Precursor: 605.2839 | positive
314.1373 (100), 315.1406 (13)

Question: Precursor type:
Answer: [2M+Na]+
Question: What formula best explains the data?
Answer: C16H21NO4
Question: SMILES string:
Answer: C1C(C(=O)O)CC1C(=O)N1Cc2ccoc2CC(C)(C)C1
Question: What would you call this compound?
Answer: (1s,3s)-3-{7,7-dimethyl-4H,5H,6H,7H,8H-furo[3,2-c]azepine-5-carbonyl}cyclobutane-1-carboxylic acid
Question: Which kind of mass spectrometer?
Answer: Bruker timsTOF Pro 2
Question: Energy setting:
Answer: 20/40/60 eV combined
Question: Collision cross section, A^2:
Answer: 239.8
